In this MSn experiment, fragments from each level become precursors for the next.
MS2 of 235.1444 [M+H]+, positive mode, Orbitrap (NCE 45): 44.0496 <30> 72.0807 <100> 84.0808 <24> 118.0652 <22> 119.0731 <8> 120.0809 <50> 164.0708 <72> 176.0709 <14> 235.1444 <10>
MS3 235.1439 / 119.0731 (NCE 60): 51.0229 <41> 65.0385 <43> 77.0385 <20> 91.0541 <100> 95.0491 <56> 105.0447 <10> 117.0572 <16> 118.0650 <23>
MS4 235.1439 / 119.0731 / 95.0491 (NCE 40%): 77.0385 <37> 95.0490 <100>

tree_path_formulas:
C13H19N2O2+, minus C5H10NO2 gives C8H9N+
Question: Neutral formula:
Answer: C13H18N2O2
Question: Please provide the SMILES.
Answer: CCN1CCN(c2ccc(C(=O)O)cc2)CC1
Question: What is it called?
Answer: 4-(4-ETHYLPIPERAZIN-1-YL)BENZOIC ACID
